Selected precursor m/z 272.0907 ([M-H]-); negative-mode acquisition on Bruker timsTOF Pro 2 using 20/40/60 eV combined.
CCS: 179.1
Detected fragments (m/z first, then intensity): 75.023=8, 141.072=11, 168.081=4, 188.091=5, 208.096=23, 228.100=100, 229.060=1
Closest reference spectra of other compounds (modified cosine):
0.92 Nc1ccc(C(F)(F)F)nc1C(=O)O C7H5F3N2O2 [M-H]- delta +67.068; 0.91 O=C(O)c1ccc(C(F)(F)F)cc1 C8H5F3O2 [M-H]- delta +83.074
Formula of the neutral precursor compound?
C13H14F3NO2
Identify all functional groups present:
carboxylic acid; tertiary amine; benzene ring; piperidine; aryl fluoride
Deduced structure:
O=C(O)c1ccc(CN2CCC(F)(F)CC2)cc1F
What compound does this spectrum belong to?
4-[(4,4-difluoropiperidin-1-yl)methyl]-2-fluorobenzoic acid
